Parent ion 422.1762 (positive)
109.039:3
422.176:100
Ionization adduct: [M+H]+. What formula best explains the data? C21H23N7OS. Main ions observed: 109.039 C5H5N2O+. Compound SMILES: C1CCN(c2nn3c(NC(=O)c4ccnn4C)c(-c4cccc(C)c4)nc3s2)CC1. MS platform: Orbitrap ID-X. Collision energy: NCE 20%.
